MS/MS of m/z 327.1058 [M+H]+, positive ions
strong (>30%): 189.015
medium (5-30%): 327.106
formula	C14H13F3N4O2
precursor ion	C14H14F3N4O2+
fragments	189.015 C8H4F3O2+
groups	amide, benzene ring, trifluoromethyl
smiles	Cc1nnc2n1CCN(C(=O)c1ccc(OC(F)(F)F)cc1)C2
name	3-METHYL-7-[4-(TRIFLUOROMETHOXY)BENZOYL]-5H,6H,7H,8H-[1,2,4]TRIAZOLO[4,3-A]PYRAZINE
instrument	Orbitrap ID-X
collision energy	45% (normalized)
